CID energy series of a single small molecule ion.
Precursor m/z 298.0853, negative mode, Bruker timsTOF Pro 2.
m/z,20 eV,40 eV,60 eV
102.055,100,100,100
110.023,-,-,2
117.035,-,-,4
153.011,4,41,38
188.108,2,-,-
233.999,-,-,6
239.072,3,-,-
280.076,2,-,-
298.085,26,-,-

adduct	[M-H]-
fragments	153.011 C8H6ClO-; 102.055 C4H8NO2-
formula	C14H18ClNO4
smiles	c1cc(CCC(=O)N(C)C(C)C(=O)O)cc(Cl)c1OC
